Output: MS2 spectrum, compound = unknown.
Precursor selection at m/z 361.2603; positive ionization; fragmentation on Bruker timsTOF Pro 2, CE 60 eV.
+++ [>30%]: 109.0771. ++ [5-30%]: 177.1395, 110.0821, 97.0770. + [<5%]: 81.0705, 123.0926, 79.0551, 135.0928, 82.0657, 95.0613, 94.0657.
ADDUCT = [M+H]+
NEUTRAL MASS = 360.2525
PRECURSOR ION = C20H33N4O2+
FRAGMENTS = 177.1395 C11H17N2+, 109.0771 C6H9N2+, 97.0770 C5H9N2+
FORMULA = C20H32N4O2
RDBE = 7
GROUPS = amide; tertiary amine; piperazine; pyrazole
SMILES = c1(C2CCCCC2)nn(C)cc1CN1CCN(C(=O)C2CCCO2)CC1
